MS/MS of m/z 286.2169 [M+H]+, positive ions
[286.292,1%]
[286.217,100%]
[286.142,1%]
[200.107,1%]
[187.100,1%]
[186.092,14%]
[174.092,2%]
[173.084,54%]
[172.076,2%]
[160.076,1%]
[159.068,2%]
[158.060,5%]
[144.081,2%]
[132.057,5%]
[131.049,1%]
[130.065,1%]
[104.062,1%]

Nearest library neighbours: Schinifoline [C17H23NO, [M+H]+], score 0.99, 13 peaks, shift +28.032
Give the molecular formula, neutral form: C19H27NO
Major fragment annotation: 186.092 C12H12NO+; 173.084 C11H11NO+; 158.060 C10H8NO+
What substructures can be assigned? benzene ring, pyridine, long alkyl chain
Proposed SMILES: CCCCCCCCCc1cc(=O)c2ccccc2n1C
What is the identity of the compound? 1-Methyl-2-nonylquinolin-4(1H)-one
Family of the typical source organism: Rutaceae
Instrument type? Orbitrap ID-X
CE: merged NCE 20/60
